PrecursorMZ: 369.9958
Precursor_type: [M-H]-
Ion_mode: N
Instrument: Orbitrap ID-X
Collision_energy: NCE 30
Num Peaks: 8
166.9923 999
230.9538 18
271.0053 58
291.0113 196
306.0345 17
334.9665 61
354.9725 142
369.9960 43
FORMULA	C13H7F6NO3S
FRAGMENTS	354.9725 C12H3F6NO3S-; 334.9665 C12H2F5NO3S-
CLASS	Benzene and substituted derivatives / Sulfanilides
SMILES	COc1ccc(NS(=O)(=O)c2c(F)c(F)c(F)c(F)c2F)cc1F
NAME	Batabulin
